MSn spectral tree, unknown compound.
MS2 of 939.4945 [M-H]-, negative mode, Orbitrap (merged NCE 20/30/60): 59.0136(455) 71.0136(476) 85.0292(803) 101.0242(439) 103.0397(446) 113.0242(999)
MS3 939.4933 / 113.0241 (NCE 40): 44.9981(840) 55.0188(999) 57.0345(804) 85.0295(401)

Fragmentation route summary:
C48H75O18-, minus C43H70O15 gives C5H5O3-
- What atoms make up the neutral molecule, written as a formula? C48H76O18
- Identify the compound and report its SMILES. CC1CCC2(C(=O)O)CCC3(C(=O)O)C(=CCC4C5(C)CCC(OC6OC(CO)C(O)C(OC7OC(C)C(OC8OC(C)C(O)C(O)C8O)C(O)C7O)C6O)C(C)(C)C5CCC43C)C2C1C
